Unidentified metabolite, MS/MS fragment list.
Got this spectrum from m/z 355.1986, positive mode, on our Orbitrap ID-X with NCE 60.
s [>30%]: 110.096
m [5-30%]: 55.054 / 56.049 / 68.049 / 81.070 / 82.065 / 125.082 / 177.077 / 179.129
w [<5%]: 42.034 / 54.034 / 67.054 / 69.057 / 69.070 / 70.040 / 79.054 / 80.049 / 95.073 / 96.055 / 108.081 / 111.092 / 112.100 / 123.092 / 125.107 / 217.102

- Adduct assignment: [M+H]+
- Calculate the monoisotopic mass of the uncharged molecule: 354.1917
- State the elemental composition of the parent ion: C17H23N8O+
- Note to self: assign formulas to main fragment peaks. 110.096 C7H12N+, 56.049 C3H6N+, 55.054 C4H7+
- Note: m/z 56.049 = C3H6N+
- Assigned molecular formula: C17H22N8O
- Annotation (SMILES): c1(-c2cnc(OC3CCN(CCn4nccn4)CC3)nc2)cnn(C)c1
